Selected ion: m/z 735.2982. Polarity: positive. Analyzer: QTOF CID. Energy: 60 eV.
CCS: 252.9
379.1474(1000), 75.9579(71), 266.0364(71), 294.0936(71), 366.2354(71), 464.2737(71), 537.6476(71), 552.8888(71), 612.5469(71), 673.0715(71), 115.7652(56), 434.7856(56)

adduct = [2M+Na]+
neutral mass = 356.1536
formula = C20H21FN2O3
